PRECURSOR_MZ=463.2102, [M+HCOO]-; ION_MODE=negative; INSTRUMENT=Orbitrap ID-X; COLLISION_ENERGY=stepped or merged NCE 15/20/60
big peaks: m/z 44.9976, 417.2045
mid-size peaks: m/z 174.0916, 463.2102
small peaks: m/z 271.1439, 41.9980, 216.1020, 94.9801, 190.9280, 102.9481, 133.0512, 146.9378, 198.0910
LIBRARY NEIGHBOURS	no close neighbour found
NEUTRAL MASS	418.2117
CANDIDATE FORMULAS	C23H26N6O2 (+0.7 ppm), C15H36ClFN6S2 (+1.1 ppm), C19H35Cl2F3N2 (-2.3 ppm), C18H36ClFO7 (-3.3 ppm); 58 CHNOPSFCl formulas within 5 ppm
FORMULA	C23H26N6O2
SMILES	C(=O)(NC1CCN(c2nnc3ccccn23)CC1)c1ccc(C)c(N2CCCC2=O)c1
NAME	4-METHYL-3-(2-OXOPYRROLIDIN-1-YL)-N-(1-{[1,2,4]TRIAZOLO[4,3-A]PYRIDIN-3-YL}PIPERIDIN-4-YL)BENZAMIDE
